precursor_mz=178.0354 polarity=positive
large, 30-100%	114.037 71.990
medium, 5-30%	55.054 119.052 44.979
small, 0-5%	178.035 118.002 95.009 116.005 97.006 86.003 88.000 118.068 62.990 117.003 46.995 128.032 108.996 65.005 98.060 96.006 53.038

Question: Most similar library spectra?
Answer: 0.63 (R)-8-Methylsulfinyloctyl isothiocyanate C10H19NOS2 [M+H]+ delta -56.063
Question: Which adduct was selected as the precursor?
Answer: [M+H]+
Question: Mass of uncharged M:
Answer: 177.0282
Question: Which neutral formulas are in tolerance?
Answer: C6H11NOS2 (-0.5 ppm), C6H3N5O2 (-3.1 ppm), C5H7NO6 (+4.4 ppm)
Question: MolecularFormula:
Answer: C6H11NOS2
Question: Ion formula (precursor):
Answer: C6H12NOS2+
Question: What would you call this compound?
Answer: 4-Methylsulfinylbutyl isothiocyanate
Question: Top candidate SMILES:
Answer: [S+](C)([O-])CCCCN=C=S
Question: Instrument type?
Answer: Orbitrap ID-X, MSn scans merged into one pseudo-MS2
Question: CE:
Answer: merged NCE 15/20/40/60
